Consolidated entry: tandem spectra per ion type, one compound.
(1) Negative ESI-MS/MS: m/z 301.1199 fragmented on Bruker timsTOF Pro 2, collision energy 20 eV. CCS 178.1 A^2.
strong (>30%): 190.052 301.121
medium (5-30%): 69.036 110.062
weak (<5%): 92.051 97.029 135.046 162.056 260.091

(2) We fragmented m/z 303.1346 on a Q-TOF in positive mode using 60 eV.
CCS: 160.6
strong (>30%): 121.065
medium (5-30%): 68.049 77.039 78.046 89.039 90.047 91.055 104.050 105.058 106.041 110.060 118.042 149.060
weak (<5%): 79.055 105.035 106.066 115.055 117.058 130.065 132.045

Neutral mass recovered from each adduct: 302.1272 from 301.1199 as [M-H]-; 302.1273 from 303.1346 as [M+H]+.
1. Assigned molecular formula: C16H18N2O4
2. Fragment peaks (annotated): from the [M+H]+ precursor, 121.065 C8H9O+; 91.055 C7H7+; 90.047 C7H6+; 89.039 C7H5+; 77.039 C6H5+
3. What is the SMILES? COC(=O)c1ccc(CNC(=O)Cc2c(C)noc2C)cc1
4. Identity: methyl 4-{[2-(3,5-dimethyl-1,2-oxazol-4-yl)acetamido]methyl}benzoate
